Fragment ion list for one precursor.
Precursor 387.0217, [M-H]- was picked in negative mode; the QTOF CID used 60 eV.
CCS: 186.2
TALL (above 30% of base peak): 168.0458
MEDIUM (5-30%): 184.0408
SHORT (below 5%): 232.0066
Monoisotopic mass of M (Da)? 388.0285
Assignment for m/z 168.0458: C11H6NO-
What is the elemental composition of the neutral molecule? C18H13ClN2O4S
Structural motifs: lactam, methoxy, aniline nitrogen, sulfonamide, benzene ring, aryl chloride
Structure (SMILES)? COc1ccc(NS(=O)(=O)c2ccc3c4c(cccc24)C(=O)N3)cc1Cl
